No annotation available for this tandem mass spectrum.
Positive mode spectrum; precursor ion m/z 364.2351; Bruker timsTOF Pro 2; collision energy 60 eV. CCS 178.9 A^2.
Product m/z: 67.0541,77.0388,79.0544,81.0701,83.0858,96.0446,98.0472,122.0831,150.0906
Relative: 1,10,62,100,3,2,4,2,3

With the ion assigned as [M+H]+, the free molecule has mass 364.2351 - 1.0073 = 363.2278.
Got 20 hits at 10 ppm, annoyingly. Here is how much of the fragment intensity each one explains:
C18H29N5O3 +2.2 ppm, 100%
C16H31F2N5S +2.8 ppm, 100%
C16H26FN9 -4.7 ppm, 100%
C12H30N9O2P +5.0 ppm, 100%
C23H29N3O -8.9 ppm, 100%
Peak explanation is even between C18H29N5O3 and C16H26FN9. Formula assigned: C18H29N5O3 (+2.2 ppm, RDBE 7).
Explaining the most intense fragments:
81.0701 C6H9+, loss of C12H21N5O3
79.0544 C6H7+, loss of C12H23N5O3
77.0388 C6H5+, loss of C12H25N5O3
Cleavage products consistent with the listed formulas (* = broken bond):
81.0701 *CCC1(*)CCC1
79.0544 *CCC1(*)CCC1
The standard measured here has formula C18H29N5O3 and structure COCCC1(C(=O)N2CCC(N(C)Cc3cc(=O)[nH]c(N)n3)C2)CCC1.
